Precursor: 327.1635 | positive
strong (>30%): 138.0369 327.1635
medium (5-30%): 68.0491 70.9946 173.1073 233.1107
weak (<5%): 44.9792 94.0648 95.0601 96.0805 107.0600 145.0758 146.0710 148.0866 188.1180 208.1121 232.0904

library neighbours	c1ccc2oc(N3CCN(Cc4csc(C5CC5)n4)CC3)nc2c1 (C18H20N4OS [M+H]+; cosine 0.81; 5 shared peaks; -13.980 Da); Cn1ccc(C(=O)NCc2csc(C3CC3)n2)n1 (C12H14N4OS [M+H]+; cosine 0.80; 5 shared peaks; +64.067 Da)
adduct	[M+H]+
neutral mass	326.1565
formula	C18H22N4S
fragments	233.1107 C13H17N2S+; 173.1073 C11H13N2+; 138.0369 C7H8NS+
smiles	c1ccc(N2CC3CCN(Cc4csc(C5CC5)n4)C3C2)nc1
name	2-{1-[(2-cyclopropyl-1,3-thiazol-4-yl)methyl]-octahydropyrrolo[2,3-c]pyrrol-5-yl}pyridine
instrument	Orbitrap ID-X
collision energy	NCE 20/45/60 merged
